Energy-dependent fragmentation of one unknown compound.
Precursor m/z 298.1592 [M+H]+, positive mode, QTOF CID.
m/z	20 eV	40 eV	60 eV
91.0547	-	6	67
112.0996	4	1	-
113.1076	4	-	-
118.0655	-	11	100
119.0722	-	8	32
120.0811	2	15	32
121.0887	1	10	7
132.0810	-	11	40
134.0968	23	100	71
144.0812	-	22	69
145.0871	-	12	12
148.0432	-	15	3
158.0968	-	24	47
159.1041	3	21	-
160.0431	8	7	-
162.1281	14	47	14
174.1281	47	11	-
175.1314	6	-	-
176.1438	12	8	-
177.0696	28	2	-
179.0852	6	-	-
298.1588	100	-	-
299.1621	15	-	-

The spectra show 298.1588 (C14H24N3O2S+) as the strongest signal at low energy, with 118.0655 (C8H8N+) taking its place at high energy.
FRAGMENTS: 176.1438 C12H18N+; 174.1281 C12H16N+; 162.1281 C11H16N+; 159.1041 C11H13N+; 158.0968 C11H12N+; 148.0432 C5H10NO2S+; 144.0812 C10H10N+; 134.0968 C9H12N+
FORMULA: C14H23N3O2S
SMILES: CCC1CN(C)c2ccccc2CN1CCS(N)(=O)=O
NAME: 2-(3-ethyl-1-methyl-2,3,4,5-tetrahydro-1H-1,4-benzodiazepin-4-yl)ethane-1-sulfonamide
